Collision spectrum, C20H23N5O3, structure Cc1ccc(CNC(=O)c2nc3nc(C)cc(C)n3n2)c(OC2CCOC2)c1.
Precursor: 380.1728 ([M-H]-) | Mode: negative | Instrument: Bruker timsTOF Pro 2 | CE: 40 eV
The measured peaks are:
m/z 66.009 intensiteit 18
m/z 105.045 intensiteit 9
m/z 147.068 intensiteit 100
CCS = 197.9
